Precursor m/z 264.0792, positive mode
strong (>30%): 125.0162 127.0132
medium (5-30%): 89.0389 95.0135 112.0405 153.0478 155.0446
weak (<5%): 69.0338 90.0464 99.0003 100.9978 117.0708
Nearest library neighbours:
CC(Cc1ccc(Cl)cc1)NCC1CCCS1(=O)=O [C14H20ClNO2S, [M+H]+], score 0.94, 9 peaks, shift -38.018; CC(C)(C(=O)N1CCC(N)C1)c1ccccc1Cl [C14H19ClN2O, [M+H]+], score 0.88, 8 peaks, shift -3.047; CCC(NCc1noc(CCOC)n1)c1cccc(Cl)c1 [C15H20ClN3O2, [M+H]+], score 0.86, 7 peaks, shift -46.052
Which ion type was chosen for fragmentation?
[M+H]+
State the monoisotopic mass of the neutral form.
263.0713
Possible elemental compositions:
C14H14ClNO2 (+2.3 ppm), C12H10F5N (-5.4 ppm), C20H9N (-6.0 ppm), C10H18NO3PS (-9.8 ppm); 31 CHNOPSFCl formulas within 10 ppm
Composition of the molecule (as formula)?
C14H14ClNO2
Which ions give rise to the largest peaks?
153.0478 C9H10Cl+; 125.0162 C7H6Cl+; 112.0405 C5H6NO2+; 95.0135 C5H3O2+; 89.0389 C7H5+
Can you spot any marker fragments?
125.0162 = chlorobenzyl
Sum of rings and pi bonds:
8
2D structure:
CCC(NC(=O)c1ccoc1)c1ccc(Cl)cc1
Compound:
N-[1-(4-chlorophenyl)propyl]furan-3-carboxamide
MS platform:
Bruker timsTOF Pro 2
Which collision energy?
stepped 20/40/60 eV
CCS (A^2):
158.4
